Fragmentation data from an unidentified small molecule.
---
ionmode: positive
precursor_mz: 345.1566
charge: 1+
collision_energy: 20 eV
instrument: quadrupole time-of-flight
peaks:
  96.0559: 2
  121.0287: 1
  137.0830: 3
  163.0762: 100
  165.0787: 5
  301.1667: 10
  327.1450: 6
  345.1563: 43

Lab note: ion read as [M+H]+, so M = 345.1566 - 1.0073 = 344.1493 Da.
formula_candidates=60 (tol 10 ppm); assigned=C17H20N4O4; error=+2.5 ppm; rdbe=10
Assign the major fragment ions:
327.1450 C17H19N4O3+, loss of water (H2O)
301.1667 C16H21N4O2+, loss of carbon dioxide (CO2)
165.0787 C7H9N4O+, loss of C10H12O3
163.0762 C10H11O2+, loss of C7H10N4O2
Everything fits 3-methyl-7-(3-propoxybenzoyl)-5H,6H,7H,8H-[1,2,4]triazolo[4,3-a]pyrazine-6-carboxylic acid, C17H20N4O4, SMILES CCCOc1cccc(C(=O)N2Cc3nnc(C)n3CC2C(=O)O)c1.
